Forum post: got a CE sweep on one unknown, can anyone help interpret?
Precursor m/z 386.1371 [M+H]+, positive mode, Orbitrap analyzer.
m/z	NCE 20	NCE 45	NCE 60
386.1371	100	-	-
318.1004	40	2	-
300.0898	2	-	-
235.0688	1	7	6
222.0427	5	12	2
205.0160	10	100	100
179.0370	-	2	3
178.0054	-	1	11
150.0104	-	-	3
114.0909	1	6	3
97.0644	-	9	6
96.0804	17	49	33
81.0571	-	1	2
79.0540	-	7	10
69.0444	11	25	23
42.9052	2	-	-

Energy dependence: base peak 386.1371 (C19H21ClN5O2+) at low CE -> 205.0160 (C10H6ClN2O+) at high CE.
Question: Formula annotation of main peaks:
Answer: 318.1004 C16H17ClN3O2+; 222.0427 C10H9ClN3O+; 205.0160 C10H6ClN2O+; 96.0804 C6H10N+; 69.0444 C3H5N2+
Question: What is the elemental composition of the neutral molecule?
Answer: C19H20ClN5O2
Question: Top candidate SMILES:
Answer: O=C(NC1CC(Cn2ccnc2)CC1O)c1cn[nH]c1-c1ccc(Cl)cc1
